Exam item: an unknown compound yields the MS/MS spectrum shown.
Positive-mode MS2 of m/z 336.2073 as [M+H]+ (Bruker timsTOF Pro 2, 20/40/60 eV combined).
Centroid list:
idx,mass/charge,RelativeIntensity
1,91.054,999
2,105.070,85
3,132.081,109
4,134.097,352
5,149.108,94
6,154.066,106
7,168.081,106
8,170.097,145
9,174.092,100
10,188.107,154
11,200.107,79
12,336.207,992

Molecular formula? C21H25N3O. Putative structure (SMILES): NC1CN(Cc2ccccc2)CC1C(=O)N1CCc2ccccc2C1.
